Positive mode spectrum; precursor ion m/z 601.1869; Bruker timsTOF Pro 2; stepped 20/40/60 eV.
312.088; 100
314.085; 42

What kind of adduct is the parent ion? [2M+Na]+. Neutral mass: 289.0982. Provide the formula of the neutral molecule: C15H16ClN3O.
